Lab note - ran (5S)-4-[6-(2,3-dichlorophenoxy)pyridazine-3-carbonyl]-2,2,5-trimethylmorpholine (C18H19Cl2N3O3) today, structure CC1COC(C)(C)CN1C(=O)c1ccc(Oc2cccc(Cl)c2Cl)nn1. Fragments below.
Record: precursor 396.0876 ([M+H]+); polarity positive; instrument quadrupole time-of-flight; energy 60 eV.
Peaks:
m/e|INTENSITY|assignment
132.961|1.00|C5H3Cl2+
144.961|0.18|C6H3Cl2+
148.008|0.20|
159.972|0.06|
160.956|0.27|C6H3Cl2O+
162.024|0.10|
170.964|0.12|
176.005|0.13|
182.977|0.55|
238.974|0.08|
265.989|0.16|C11H6Cl2N3O+
Ion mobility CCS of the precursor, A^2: 194.7
